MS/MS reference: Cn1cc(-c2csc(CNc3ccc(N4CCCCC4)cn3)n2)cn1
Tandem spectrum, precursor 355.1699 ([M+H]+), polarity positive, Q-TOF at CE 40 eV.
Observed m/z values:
136.087(30), 138.025(40), 166.044(31), 176.119(373), 177.126(1000), 178.044(31), 190.134(83)
